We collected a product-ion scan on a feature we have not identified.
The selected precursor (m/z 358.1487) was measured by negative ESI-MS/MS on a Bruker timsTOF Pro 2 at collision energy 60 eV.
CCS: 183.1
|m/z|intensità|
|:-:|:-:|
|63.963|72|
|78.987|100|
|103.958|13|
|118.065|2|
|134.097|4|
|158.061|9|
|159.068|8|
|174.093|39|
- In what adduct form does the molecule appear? [M-H]-
- Enter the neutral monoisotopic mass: 359.1555
- Parent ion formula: C20H24NO3S-
- Peak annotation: 174.093 C11H12NO-; 158.061 C10H8NO-; 103.958 C2O3S-; 78.987 CH3O2S-; 63.963 O2S-
- Which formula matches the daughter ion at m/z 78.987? CH3O2S-
- Loss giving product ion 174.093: C9H12O2S
- Elemental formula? C20H25NO3S
- What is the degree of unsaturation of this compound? 9
- Which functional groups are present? amide; benzene ring
- Best-matching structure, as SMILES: Cc1ccc(C)c(CS(=O)(=O)CC(=O)Nc2cccc(C(C)C)c2)c1
